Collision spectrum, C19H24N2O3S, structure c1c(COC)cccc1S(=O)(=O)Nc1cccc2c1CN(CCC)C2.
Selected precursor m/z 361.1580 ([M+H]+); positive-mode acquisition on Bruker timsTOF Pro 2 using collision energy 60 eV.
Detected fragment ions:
133.076(100) = C8H9N2+
119.073(16) = C8H9N+
118.065(15) = C8H8N+
106.065(14) = C7H8N+
132.068(13) = C8H8N2+
91.055(9) = C7H7+
116.050(7) = C8H6N+
120.081(6) = C8H10N+
CCS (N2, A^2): 177.1
